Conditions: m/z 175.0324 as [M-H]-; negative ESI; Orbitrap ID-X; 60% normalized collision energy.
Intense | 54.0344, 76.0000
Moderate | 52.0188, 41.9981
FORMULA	C6H6F2N2O2
SMILES	Cn1nc(C(F)F)cc1C(=O)O
NAME	3-(DIFLUOROMETHYL)-1-METHYL-1H-PYRAZOLE-5-CARBOXYLIC ACID
